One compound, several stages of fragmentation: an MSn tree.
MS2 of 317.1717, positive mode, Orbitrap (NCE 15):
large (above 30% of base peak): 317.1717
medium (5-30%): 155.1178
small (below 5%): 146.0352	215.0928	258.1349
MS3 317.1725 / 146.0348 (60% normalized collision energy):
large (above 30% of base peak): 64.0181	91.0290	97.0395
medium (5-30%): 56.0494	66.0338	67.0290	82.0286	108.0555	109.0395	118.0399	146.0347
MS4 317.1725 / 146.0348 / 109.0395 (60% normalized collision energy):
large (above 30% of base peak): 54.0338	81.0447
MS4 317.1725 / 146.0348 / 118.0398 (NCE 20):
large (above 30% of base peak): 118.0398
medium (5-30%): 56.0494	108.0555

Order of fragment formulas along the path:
C15H21N6O2+, minus C8H17N3O gives C7H4N3O+, minus CO gives C6H4N3+
Question: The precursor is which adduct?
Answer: [M+H]+
Question: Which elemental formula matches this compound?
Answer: C15H20N6O2
Question: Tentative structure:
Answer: CNC(=O)CN1CCC(NC(=O)c2cnn3cccnc23)CC1
